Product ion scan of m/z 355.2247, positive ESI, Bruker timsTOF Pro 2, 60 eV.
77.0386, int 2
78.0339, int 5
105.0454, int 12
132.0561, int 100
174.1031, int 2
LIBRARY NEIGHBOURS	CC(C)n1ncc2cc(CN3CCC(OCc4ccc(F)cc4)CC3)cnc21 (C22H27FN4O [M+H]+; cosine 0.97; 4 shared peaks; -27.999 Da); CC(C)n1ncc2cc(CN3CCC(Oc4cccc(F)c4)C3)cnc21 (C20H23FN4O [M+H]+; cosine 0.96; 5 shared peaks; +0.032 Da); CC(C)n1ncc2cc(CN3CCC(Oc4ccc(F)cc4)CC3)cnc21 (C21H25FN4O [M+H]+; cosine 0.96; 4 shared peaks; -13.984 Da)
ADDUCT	[M+H]+
FORMULA	C19H26N6O
GROUPS	secondary amine, pyridine, imidazole, pyrazole
SMILES	n1(C(C)C)ncc2cc(CNC3CCOC3c3nccn3CC)cnc21
